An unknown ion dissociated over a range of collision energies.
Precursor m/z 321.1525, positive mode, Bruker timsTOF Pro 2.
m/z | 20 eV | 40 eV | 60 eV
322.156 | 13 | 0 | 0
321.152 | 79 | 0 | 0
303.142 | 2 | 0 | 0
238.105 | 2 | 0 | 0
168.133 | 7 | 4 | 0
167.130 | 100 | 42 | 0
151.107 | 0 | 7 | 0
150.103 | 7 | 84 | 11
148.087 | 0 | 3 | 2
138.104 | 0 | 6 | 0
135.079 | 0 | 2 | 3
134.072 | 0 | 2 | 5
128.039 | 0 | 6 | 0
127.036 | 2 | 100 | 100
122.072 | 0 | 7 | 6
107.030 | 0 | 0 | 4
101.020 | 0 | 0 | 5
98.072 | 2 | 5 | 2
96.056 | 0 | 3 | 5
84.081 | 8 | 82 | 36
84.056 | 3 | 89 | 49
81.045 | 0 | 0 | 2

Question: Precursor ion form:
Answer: [M+H]+
Question: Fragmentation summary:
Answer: 127.036 C7H5F2+, 84.081 C5H10N+, 84.056 C3H6N3+
Question: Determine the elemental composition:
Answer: C16H18F2N4O
Question: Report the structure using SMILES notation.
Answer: Cc1nc(C2CCCCN2C(=O)Cc2c(F)cccc2F)n[nH]1
Question: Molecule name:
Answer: 2-(2,6-difluorophenyl)-1-[2-(5-methyl-1H-1,2,4-triazol-3-yl)piperidin-1-yl]ethan-1-one
